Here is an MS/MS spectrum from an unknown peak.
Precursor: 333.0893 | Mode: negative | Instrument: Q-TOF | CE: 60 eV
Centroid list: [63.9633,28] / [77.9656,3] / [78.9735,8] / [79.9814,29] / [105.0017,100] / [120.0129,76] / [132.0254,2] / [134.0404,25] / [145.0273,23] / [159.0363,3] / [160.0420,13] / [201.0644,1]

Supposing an [M-H]- ion, M works out to 333.0893 + 1.0073 = 334.0966 Da.
Formula: C14H17F3N2O2S, +0.9 ppm, RDBE 6 (one of 91 candidates at 10 ppm).
Working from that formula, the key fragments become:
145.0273 C7H4F3-, loss of C7H12N2O2S
134.0404 C8H5FN-, loss of C6H11F2NO2S
120.0129 C3H6NO2S-, loss of C11H10F3N
105.0017 C3H5O2S-, loss of C11H11F3N2
79.9814 H2NO2S-, loss of C14H14F3N
78.9735 HNO2S-, loss of C14H15F3N
63.9633 O2S-, loss of C14H16F3N2
Possible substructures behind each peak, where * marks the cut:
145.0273 *c1ccccc1C(F)(F)F
120.0129 *NS(=O)(=O)C1CC1
105.0017 *S(=O)(=O)C1CC1
79.9814 *NS(*)(=O)=O
What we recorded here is N-{1-[2-(trifluoromethyl)phenyl]pyrrolidin-3-yl}cyclopropanesulfonamide, with formula C14H17F3N2O2S and SMILES O=S(=O)(NC1CCN(c2ccccc2C(F)(F)F)C1)C1CC1.
